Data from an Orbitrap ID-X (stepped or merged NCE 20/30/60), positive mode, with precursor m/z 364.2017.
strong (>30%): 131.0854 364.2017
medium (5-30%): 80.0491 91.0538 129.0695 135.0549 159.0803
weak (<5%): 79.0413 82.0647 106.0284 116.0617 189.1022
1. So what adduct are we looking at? [M+H]+
2. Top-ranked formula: C22H25N3O2
3. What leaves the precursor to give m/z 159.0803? C11H15N3O
4. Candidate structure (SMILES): Cc1ccccc1C1(C(=O)NC2CCN(C(=O)c3ccncc3)CC2)CC1
